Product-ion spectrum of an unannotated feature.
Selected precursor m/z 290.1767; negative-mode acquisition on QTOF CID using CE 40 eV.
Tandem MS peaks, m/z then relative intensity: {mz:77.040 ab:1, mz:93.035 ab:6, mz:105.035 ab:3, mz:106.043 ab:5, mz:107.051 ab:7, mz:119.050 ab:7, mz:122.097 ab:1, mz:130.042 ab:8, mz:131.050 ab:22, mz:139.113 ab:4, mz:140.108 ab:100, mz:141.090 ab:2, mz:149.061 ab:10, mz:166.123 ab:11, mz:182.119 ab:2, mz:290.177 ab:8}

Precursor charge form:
[M-H]-
Exact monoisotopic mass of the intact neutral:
291.1834
State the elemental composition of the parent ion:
C17H24NO3-
What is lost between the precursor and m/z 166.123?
C7H8O2
Neutral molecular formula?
C17H25NO3
Give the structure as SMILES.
O=C(NC(CO)Cc1ccc(O)cc1)C1CCCCCC1
